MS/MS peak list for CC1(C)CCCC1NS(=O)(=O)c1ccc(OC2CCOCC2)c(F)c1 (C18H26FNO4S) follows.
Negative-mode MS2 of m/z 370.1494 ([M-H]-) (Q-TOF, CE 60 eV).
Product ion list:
moz <- c(89.002, 90.011, 110.017, 126.012, 137.041, 164.052, 173.980)
intensity <- c(3, 3, 57, 43, 100, 7, 15)
ann <- c("C6HO-", "C6H2O-", "C6H3FO-", NA, "C8H6FO-", NA, NA)
CCS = 193.2
